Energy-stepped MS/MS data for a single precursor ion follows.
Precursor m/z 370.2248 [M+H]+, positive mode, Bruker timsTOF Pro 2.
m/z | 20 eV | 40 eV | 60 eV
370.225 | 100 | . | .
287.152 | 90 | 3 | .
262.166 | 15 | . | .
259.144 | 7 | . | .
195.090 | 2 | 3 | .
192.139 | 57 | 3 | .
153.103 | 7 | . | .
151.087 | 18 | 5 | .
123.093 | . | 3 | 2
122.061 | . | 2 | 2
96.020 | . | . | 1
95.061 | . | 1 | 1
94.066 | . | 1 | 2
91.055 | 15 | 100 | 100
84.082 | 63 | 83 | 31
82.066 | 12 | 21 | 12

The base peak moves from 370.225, C20H28N5O2+, at the lowest energy to 91.055, C7H7+, at the highest.
- What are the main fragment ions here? 287.152 C15H19N4O2+, 262.166 C13H20N5O+, 192.139 C12H18NO+, 91.055 C7H7+, 84.082 C5H10N+, 82.066 C5H8N+
- Suggest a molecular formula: C20H27N5O2
- What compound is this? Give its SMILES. O=C(c1cn(C2CCNCC2)nn1)N1CCC(OCc2ccccc2)CC1
- State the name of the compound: 4-(benzyloxy)-1-[1-(piperidin-4-yl)-1H-1,2,3-triazole-4-carbonyl]piperidine
